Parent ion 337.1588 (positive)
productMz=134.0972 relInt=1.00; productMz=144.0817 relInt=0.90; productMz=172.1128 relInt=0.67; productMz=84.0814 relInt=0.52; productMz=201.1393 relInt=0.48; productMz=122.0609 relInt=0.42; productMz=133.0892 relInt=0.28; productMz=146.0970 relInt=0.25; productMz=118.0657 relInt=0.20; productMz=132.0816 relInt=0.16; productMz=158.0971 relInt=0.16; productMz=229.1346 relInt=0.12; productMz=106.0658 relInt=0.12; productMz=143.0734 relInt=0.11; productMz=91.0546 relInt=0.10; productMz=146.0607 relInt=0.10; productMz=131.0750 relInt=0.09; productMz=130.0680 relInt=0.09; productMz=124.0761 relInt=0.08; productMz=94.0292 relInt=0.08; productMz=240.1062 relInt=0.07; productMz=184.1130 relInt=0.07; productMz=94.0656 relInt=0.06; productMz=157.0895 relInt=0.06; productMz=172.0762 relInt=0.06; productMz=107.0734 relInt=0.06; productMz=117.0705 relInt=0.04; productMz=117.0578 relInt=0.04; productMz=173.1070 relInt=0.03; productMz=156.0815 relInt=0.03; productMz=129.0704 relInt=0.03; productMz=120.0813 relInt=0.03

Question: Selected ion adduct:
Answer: [M+H]+
Question: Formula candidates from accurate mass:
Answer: C17H24N2O3S (+2.3 ppm), C11H25N6O2PS (+5.3 ppm), C9H23ClF2N6O3 (+8.0 ppm), C22H24OS (-9.7 ppm); 51 CHNOPSFCl formulas within 10 ppm
Question: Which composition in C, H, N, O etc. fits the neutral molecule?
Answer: C17H24N2O3S
Question: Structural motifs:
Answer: lactam; sulfone; aniline nitrogen; benzene ring
Question: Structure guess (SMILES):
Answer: CC(C)S(=O)(=O)Cc1cccc(NC2CCN(C3CC3)C2=O)c1
Question: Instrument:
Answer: Bruker timsTOF Pro 2
Question: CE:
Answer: 40 eV
